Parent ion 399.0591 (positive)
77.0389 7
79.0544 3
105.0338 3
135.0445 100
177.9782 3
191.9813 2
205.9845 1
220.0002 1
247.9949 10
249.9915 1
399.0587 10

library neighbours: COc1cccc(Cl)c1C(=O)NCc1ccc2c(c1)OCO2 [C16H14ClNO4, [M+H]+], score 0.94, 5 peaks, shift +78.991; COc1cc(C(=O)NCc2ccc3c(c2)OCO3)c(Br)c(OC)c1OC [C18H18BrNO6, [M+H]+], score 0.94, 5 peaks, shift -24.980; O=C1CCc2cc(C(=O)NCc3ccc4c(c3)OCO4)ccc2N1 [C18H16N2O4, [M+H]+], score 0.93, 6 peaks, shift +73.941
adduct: [M+H]+
neutral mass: 398.0507
candidate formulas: C12H11ClF4N6O3 (+0.2 ppm), C18H14N4O3S2 (+2.7 ppm), C20H13Cl2FN4 (+4.3 ppm), C11H19Cl2F3N4O2S (-10.0 ppm); 252 CHNOPSFCl formulas within 10 ppm
formula: C18H14N4O3S2
fragments: 247.9949 C10H6N3OS2+; 135.0445 C8H7O2+; 105.0338 C7H5O+; 77.0389 C6H5+
smiles: O=C(CSc1nnc2sc3ccccc3n12)NCc1ccc2c(c1)OCO2
instrument: Bruker timsTOF Pro 2
collision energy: 20/40/60 eV combined
ccs: 195.6
